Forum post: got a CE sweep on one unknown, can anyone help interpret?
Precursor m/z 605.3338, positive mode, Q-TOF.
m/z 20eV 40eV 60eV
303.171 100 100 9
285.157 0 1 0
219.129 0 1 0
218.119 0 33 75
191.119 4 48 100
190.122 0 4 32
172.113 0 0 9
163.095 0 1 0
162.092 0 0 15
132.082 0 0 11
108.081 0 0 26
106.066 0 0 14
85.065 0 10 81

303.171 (C17H23N2O3+) dominates at low energy and 191.119 (C11H15N2O+) at high energy.
Adduct	[2M+H]+
Fragments	303.171 C17H23N2O3+, 218.119 C13H16NO2+, 191.119 C11H15N2O+, 190.122 C12H16NO+, 162.092 C10H12NO+, 132.082 C9H10N+, 108.081 C7H10N+, 106.066 C7H8N+
Formula	C17H22N2O3
Smiles	CC1(C(=O)Nc2cccc(CN3CCCC3=O)c2)CCCO1
